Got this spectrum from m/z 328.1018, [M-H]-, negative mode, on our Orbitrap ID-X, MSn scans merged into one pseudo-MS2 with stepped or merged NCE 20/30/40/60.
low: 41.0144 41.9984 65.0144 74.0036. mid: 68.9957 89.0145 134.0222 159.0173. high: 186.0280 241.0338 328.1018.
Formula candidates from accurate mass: C10H18ClF6N3 (-0.8 ppm), C13H14F3N5O2 (-2.7 ppm), C8H17F2N7O3S (+2.8 ppm), C11H13F6N5 (+4.7 ppm); 28 CHNOPSFCl formulas within 5 ppm. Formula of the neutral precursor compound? C13H14F3N5O2. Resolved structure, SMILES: O=C(NCc1nnc2cc(C(F)(F)F)ccn12)N1CCOCC1.
